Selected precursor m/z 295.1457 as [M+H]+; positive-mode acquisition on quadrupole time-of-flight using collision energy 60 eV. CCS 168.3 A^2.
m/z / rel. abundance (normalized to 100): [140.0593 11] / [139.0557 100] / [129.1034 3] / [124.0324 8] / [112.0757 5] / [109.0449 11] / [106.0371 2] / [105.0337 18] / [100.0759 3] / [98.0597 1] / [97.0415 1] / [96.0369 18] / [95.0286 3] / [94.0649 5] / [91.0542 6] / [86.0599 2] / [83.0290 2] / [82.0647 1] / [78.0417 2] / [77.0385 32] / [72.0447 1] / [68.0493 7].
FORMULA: C15H19FN2O3
SMILES: COc1ccc(CC(=O)N2CCOC3CNCC32)cc1F
